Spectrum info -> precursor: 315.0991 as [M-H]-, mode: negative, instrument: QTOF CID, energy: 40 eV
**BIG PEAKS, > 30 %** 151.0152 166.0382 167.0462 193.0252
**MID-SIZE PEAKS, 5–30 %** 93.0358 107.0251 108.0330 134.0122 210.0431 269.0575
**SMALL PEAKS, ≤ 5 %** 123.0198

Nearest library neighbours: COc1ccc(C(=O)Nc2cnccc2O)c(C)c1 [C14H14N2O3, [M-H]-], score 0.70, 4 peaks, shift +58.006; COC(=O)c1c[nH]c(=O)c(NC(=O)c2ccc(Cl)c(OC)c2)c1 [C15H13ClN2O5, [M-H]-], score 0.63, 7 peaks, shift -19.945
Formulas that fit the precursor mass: C12H12F4N6 (+1.3 ppm), C16H16N2O5 (+1.4 ppm), C13H20ClF3O3 (+3.4 ppm), C14H21FN2OS2 (-4.9 ppm), C16H17ClN4O (-8.6 ppm); 59 CHNOPSFCl formulas within 10 ppm
What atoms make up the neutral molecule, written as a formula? C16H16N2O5
Which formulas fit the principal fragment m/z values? 193.0252 C8H5N2O4-; 167.0462 C7H7N2O3-; 166.0382 C7H6N2O3-; 151.0152 C6H3N2O3-; 134.0122 C6H2N2O2-; 108.0330 C5H4N2O-; 107.0251 C5H3N2O-; 93.0358 C6H5O-
Predicted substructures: ester, amide, methoxy, benzene ring, pyridine
Proposed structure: CCOc1ccccc1C(=O)Nc1cc(C(=O)OC)c[nH]c1=O
